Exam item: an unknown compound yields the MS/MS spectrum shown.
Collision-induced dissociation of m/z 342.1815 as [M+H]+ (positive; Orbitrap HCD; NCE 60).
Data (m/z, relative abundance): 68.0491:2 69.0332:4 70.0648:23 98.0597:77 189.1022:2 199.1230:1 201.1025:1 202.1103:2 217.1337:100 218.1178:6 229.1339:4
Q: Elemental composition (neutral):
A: C19H23N3O3
Q: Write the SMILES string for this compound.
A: Cc1oc2nc3c(c(NC(=O)CN4CCCC4=O)c2c1C)CCCC3
Q: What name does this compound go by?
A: Coluracetam
